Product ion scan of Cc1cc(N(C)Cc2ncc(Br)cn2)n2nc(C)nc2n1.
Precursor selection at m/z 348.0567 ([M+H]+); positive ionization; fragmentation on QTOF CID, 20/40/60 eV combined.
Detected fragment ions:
82.053	3
108.056	2
109.064	13
135.067	5	C6H7N4+
136.075	7
148.075	7	C7H8N4+
149.082	5	C7H9N4+
176.094	21	C8H10N5+
177.101	9	C8H11N5+
292.020	4
348.058	100	C13H15BrN7+
CCS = 171.0
